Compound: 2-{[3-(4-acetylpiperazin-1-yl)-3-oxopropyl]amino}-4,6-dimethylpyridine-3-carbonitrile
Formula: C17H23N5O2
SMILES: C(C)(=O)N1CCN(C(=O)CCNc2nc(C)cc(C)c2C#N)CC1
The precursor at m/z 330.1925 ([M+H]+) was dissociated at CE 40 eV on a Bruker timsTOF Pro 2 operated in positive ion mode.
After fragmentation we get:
183.1133;7 = C9H15N2O2+
160.0875;100 = C9H10N3+
150.0553;12 = C8H8NO2+
148.0873;70 = C8H10N3+
141.1026;30 = C7H13N2O+
131.0605;5 = C8H7N2+
129.1028;20 = C6H13N2O+
122.0238;24 = C6H4NO2+
113.0716;3 = C5H9N2O+
112.0759;4 = C6H10NO+
99.0920;2 = C5H11N2+
98.0599;7 = C5H8NO+
94.0291;2 = C5H4NO+
87.0918;15 = C4H11N2+
86.0601;2 = C4H8NO+
Ion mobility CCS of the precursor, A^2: 180.7
